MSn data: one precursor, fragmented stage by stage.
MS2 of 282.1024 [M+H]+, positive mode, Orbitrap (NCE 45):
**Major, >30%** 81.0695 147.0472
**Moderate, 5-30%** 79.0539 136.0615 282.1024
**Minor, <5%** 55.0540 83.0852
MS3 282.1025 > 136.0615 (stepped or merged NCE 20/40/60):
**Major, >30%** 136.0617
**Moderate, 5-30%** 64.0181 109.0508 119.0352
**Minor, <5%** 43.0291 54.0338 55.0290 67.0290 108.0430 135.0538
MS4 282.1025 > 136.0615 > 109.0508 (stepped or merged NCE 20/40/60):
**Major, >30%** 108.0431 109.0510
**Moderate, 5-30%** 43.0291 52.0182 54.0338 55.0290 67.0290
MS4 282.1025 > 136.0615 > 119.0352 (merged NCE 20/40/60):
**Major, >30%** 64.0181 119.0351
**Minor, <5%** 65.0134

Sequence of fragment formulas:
C11H16N5O2S+ -(C6H10O2S)-> C5H6N5+ -(CHN)-> C4H5N4+
C11H16N5O2S+ -(C6H10O2S)-> C5H6N5+ -(H3N)-> C5H3N4+
1. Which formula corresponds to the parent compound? C11H15N5O2S
2. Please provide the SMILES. O=S1(=O)CCC(CNc2ncnc3[nH]ncc23)CC1
